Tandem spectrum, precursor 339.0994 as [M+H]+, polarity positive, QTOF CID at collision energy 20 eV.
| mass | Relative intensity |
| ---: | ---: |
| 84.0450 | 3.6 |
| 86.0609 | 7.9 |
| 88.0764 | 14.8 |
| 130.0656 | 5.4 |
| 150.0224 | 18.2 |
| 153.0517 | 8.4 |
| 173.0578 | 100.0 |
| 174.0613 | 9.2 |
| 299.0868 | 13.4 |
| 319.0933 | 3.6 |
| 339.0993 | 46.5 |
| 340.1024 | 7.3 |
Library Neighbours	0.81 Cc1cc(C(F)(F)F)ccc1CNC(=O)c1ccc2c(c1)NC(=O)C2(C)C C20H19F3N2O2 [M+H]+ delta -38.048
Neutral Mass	338.0912
Candidate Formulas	C12H16F2N2O7 (-1.3 ppm), C13H17F3N2O3S (+2.7 ppm), C13H20FO7P (-2.8 ppm), C14H24FO2PS2 (-5.4 ppm), C13H23ClN2O2S2 (+9.4 ppm); 97 CHNOPSFCl formulas within 10 ppm
Formula	C13H17F3N2O3S
Fragments	173.0578 C9H8F3+; 150.0224 C4H8NO3S+; 88.0764 C4H10NO+
Smiles	C(F)(F)(F)c1ccc(CCNS(=O)(=O)N2CCOCC2)cc1
